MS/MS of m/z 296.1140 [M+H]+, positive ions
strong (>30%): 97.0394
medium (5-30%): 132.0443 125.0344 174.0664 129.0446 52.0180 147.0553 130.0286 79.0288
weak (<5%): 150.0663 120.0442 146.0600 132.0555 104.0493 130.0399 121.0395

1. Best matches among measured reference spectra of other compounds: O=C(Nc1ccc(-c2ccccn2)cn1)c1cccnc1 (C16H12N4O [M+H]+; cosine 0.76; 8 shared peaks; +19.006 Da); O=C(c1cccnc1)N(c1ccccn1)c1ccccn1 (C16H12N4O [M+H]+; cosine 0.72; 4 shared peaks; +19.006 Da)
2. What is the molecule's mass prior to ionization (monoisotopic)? 295.1069
3. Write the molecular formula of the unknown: C15H13N5O2
4. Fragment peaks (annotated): 174.0664 C9H8N3O+, 150.0663 C7H8N3O+, 147.0553 C8H7N2O+, 130.0286 C8H4NO+, 129.0446 C8H5N2+, 79.0288 C4H3N2+, 52.0180 C3H2N+
5. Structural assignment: CN(Cc1nc(=O)c2ccccc2[nH]1)C(=O)c1cnccn1
6. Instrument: Orbitrap ID-X
7. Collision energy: NCE 60%
